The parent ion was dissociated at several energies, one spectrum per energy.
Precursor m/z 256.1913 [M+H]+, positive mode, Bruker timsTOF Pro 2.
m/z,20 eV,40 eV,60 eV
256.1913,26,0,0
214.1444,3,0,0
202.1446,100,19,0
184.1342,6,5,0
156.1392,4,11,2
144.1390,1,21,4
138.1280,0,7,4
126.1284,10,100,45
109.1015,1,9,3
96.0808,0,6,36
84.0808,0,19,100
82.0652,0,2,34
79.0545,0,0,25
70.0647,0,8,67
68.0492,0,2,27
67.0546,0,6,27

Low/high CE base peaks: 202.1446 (C10H20NO3+) / 84.0808 (C5H10N+).
Question: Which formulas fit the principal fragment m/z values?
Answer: 202.1446 C10H20NO3+; 156.1392 C9H18NO+; 144.1390 C8H18NO+; 126.1284 C8H16N+; 96.0808 C6H10N+; 84.0808 C5H10N+; 82.0652 C5H8N+; 79.0545 C6H7+
Question: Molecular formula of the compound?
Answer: C14H25NO3
Question: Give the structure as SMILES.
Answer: CC(C)C1(CO)CCN(C(=O)COCC2CC2)C1
